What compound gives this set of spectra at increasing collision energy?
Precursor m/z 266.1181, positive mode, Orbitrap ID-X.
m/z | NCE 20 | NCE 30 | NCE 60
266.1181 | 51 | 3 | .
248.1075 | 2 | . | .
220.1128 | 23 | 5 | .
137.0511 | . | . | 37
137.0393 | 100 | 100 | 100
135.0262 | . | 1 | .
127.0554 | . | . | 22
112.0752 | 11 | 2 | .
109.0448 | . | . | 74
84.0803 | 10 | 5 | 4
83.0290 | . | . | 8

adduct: [M+H]+
formula: C14H16FNO3
smiles: c1(C(=O)N2CCC(C)(C(=O)O)C2)ccc(C)c(F)c1
